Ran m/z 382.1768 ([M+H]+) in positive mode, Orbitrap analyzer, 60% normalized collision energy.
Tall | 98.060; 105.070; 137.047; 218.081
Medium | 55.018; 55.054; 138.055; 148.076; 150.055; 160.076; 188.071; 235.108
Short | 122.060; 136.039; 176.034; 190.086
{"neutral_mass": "381.1689", "precursor_ion": "C21H24N3O4+", "fragments": "218.081 C12H12NO3+; 188.071 C11H10NO2+; 137.047 C7H7NO2+; 105.070 C8H9+; 98.060 C5H8NO+", "formula": "C21H23N3O4", "rdbe": "12", "groups": "lactam, urea, benzene ring", "smiles": "c1(CCNC(=O)NCC2CC(=O)N(c3ccc4c(c3)OCO4)C2)ccccc1"}
